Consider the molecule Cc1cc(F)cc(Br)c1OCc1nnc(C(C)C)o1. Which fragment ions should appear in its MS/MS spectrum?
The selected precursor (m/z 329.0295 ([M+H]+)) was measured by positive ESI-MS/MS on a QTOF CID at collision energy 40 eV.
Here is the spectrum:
Mass: 216.9666; 137.0403; 126.0793; 111.0557; 84.0691; 83.0610; 69.0710
intensity: 2; 2; 100; 13; 18; 2; 3
assignment: C8H7BrFO+; C8H6FO+; C6H10N2O+; C5H7N2O+; C4H8N2+; C4H7N2+; -
Ion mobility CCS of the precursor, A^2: 165.1
